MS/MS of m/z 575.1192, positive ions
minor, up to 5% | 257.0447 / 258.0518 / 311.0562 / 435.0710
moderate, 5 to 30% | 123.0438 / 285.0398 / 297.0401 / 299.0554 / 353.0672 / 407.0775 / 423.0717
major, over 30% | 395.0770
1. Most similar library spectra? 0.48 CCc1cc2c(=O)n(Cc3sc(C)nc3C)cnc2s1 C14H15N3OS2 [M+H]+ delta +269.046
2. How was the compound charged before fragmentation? [M+H]+
3. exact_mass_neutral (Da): 574.1111
4. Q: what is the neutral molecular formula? C30H22O12
5. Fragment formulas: 423.0717 C22H15O9+; 407.0775 C22H15O8+; 395.0770 C21H15O8+; 353.0672 C19H13O7+; 299.0554 C16H11O6+; 297.0401 C16H9O6+; 285.0398 C15H9O6+; 123.0438 C7H7O2+
6. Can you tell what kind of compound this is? Phenylpropanoids and polyketides / 2-arylbenzofuran flavonoids
7. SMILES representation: O=C1Oc2cc(O)c3c(c2C12c1c(O)cc(O)cc1OC2c1ccc(O)c(O)c1)OC(c1ccc(O)c(O)c1)C(O)C3
8. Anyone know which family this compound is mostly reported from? Pinaceae
9. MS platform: Orbitrap ID-X
10. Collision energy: NCE 30
